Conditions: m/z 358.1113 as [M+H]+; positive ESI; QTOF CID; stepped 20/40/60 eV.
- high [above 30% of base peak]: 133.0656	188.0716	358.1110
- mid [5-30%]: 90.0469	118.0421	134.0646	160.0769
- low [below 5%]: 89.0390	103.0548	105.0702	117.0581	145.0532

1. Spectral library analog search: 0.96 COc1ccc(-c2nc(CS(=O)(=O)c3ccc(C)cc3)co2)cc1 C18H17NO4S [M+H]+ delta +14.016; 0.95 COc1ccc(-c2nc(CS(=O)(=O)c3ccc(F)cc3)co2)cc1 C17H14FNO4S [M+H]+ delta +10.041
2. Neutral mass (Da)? 357.1035
3. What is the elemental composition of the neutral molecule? C19H19NO4S
4. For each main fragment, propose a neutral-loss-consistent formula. 188.0716 C11H10NO2+; 160.0769 C10H10NO+; 90.0469 C7H6+
5. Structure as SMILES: c1cc(-c2nc(CS(=O)(=O)c3ccc(C)cc3C)co2)ccc1OC
6. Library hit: 4-[(2,4-dimethylbenzenesulfonyl)methyl]-2-(4-methoxyphenyl)-1,3-oxazole
